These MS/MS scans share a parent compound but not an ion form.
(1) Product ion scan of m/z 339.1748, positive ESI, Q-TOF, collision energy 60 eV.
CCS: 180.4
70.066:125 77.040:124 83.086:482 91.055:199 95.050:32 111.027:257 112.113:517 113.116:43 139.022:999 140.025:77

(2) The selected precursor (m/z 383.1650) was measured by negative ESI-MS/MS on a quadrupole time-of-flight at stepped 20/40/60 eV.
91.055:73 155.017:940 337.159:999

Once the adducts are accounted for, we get 338.1675 from 339.1748 as [M+H]+; 338.1668 from 383.1650 as [M+HCOO]-.
{"formula": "C17H26N2O3S", "fragments": "from the [M+HCOO]- precursor, 337.159 C17H25N2O3S-; 155.017 C7H7O2S-; 91.055 C7H7-", "smiles": "Cc1ccc(S(=O)(=O)CCC(=O)NC2CCNCC2(C)C)cc1"}
